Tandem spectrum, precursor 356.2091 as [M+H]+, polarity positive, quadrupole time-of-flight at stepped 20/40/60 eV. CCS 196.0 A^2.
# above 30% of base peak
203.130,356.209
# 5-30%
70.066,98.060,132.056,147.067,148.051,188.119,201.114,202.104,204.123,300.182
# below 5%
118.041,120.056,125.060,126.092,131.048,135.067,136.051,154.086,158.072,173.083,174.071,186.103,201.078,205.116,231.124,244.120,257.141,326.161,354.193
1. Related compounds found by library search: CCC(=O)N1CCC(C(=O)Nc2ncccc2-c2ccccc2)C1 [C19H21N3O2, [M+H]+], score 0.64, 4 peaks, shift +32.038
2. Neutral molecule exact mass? 355.2008
3. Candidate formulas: C13H31Cl2N7 (+0.1 ppm), C19H25N5O2 (+2.8 ppm), C16H31F2NO3S (+7.2 ppm); 33 CHNOPSFCl formulas within 10 ppm
4. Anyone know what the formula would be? C19H25N5O2
5. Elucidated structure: CCC(=O)N1CCC(c2nc(-c3ccc(N4CCCCC4)nc3)no2)C1
6. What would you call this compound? 1-(3-{3-[6-(piperidin-1-yl)pyridin-3-yl]-1,2,4-oxadiazol-5-yl}pyrrolidin-1-yl)propan-1-one
